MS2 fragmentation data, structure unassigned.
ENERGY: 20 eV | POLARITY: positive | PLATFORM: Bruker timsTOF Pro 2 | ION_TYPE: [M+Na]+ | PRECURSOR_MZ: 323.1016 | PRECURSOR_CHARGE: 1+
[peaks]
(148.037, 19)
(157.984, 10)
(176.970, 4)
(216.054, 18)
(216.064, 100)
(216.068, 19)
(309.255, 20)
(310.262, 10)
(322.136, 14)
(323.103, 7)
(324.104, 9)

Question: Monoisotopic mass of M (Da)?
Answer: 300.1110
Question: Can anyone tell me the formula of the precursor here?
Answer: C16H16N2NaO4+
Question: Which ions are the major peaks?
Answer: 216.064 C10H11NNaO3+
Question: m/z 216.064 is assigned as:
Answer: C10H11NNaO3+
Question: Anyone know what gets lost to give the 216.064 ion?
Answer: C6H5NO
Question: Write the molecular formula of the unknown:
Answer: C16H16N2O4
Question: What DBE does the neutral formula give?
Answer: 10
Question: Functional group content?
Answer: carboxylic acid; amide; benzene ring
Question: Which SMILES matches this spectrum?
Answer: Cc1c[nH]cc1C(=O)N1CCOc2ccccc2C1C(=O)O
Question: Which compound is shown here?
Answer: 4-(4-methyl-1H-pyrrole-3-carbonyl)-2,3,4,5-tetrahydro-1,4-benzoxazepine-5-carboxylic acid
